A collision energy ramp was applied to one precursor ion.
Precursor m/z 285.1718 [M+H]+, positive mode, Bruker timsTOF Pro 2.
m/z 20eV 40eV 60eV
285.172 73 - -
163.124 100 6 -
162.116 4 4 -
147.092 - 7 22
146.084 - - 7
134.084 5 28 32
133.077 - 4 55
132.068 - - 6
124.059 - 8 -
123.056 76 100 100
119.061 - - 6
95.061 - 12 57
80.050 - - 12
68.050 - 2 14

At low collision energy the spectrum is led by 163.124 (C10H15N2+); at high energy, 123.056 (C6H7N2O+) takes over.
FORMULA	C16H20N4O
SMILES	CCc1nc(C(=O)N2CCN(CC)c3ccccc32)c[nH]1
NAME	1-ethyl-4-(2-ethyl-1H-imidazole-4-carbonyl)-1,2,3,4-tetrahydroquinoxaline
